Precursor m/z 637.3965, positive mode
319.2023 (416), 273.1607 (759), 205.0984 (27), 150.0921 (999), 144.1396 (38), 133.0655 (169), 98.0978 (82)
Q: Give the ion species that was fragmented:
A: [2M+H]+
Q: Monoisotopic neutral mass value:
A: 318.1943
Q: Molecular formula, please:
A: C18H26N2O3
Q: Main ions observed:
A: 319.2023 C18H27N2O3+; 273.1607 C16H21N2O2+; 150.0921 C9H12NO+
Q: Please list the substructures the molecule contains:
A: urea, benzene ring
Q: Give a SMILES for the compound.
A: CCOC1CC(CCNC(=O)NC2COc3ccccc3C2)C1
Q: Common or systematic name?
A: 1-(3,4-dihydro-2H-1-benzopyran-3-yl)-3-[2-(3-ethoxycyclobutyl)ethyl]urea
Q: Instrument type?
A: Bruker timsTOF Pro 2
Q: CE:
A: 40 eV
Q: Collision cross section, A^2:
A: 257.3
